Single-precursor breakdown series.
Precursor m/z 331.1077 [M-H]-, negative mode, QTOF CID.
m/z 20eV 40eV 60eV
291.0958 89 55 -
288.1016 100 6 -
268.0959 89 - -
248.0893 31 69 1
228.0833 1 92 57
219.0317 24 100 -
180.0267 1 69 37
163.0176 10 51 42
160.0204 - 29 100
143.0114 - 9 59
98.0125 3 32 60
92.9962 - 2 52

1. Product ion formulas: 291.0958 C15H13F2N2O2-, 288.1016 C14H14F4NO-, 268.0959 C14H13F3NO-, 248.0893 C14H12F2NO-, 228.0833 C14H11FNO-, 219.0317 C9H5F4NO-, 163.0176 C7H3F4-, 98.0125 C3H2N2O2-
2. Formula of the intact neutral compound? C15H16F4N2O2
3. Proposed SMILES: NC(=O)CN(C(=O)c1ccc(F)c(C(F)(F)F)c1)C1CCCC1
